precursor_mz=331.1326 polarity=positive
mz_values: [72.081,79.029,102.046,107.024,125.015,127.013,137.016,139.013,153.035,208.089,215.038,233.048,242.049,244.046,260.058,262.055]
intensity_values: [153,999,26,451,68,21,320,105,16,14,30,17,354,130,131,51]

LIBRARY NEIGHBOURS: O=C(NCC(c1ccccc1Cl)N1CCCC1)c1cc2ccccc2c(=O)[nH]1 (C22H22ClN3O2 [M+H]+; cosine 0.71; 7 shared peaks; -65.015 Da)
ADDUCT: [M+H]+
FORMULA: C17H19ClN4O
FRAGMENTS: 260.058 C13H11ClN3O+, 242.049 C13H9ClN3+, 137.016 C8H6Cl+, 125.015 C7H6Cl+, 107.024 C5H3N2O+, 79.029 C4H3N2+, 72.081 C4H10N+
DIAGNOSTIC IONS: 125.015 = chlorobenzyl
RDBE: 10
SMILES: Clc1ccccc1C(CNC(=O)c1cnccn1)N1CCCC1
INSTRUMENT: Bruker timsTOF Pro 2
COLLISION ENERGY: 40 eV
CCS: 175.1
